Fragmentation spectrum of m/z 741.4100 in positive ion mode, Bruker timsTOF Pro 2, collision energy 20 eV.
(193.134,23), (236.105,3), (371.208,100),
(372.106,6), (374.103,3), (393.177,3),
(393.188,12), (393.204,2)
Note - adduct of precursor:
[2M+H]+
Q: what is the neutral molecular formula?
C20H26N4O3
Product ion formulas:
371.208 C20H27N4O3+; 193.134 C11H17N2O+
Number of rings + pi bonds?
10
Give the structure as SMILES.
CCOc1ncccc1CNC(=O)NCC(=O)Nc1c(C)cc(C)cc1C
Proper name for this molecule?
2-({[(2-ethoxypyridin-3-yl)methyl]carbamoyl}amino)-N-(2,4,6-trimethylphenyl)acetamide
